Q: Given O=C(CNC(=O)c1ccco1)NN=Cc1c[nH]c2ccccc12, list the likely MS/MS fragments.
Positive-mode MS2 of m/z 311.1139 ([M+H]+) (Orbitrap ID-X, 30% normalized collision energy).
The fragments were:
160.087 999 C9H10N3+
124.039 377 C6H6NO2+
95.012 306 C5H3O2+
143.060 172 C9H7N2+
145.076 170 C9H9N2+
152.034 86 C7H6NO3+
118.065 30 C8H8N+
